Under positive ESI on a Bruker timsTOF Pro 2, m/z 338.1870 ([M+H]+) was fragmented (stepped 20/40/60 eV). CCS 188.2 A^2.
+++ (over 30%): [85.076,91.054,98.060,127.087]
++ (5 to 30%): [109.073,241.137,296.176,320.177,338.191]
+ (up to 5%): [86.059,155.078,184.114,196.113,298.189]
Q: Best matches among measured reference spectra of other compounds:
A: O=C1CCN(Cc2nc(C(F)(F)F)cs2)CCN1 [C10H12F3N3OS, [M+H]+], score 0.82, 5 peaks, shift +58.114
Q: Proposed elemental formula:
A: C20H23N3O2
Q: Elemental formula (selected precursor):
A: C20H24N3O2+
Q: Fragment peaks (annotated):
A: 320.177 C20H22N3O+; 127.087 C6H11N2O+; 98.060 C5H8NO+; 91.054 C7H7+; 85.076 C4H9N2+
Q: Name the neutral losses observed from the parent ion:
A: H2O (water) to 320.177
Q: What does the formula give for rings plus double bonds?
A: 11
Q: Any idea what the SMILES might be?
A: O=C1CCN(CC(=O)N(Cc2ccccc2)c2ccccc2)CCN1
